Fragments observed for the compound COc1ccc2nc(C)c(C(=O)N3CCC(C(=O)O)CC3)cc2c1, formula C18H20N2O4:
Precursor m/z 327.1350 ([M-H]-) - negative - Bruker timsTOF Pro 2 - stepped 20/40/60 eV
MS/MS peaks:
Peak,mass,Abundance
1,157.0534,43
2,172.0767,22
3,224.0697,3
4,253.0974,8
5,267.1131,17
6,268.1204,4
7,283.1451,13
8,327.1340,100
Ion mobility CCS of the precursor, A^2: 189.4
